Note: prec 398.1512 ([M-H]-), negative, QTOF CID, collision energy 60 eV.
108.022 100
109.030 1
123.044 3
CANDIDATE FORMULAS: C24H21N3O3 (+0.5 ppm), C16H31ClNO6P (+1.8 ppm), C17H28ClF2NO5 (-9.8 ppm); 114 CHNOPSFCl formulas within 10 ppm
FORMULA: C24H21N3O3
SMILES: COc1ccccc1OCCNC(=O)c1cc(-c2cccnc2)nc2ccccc12
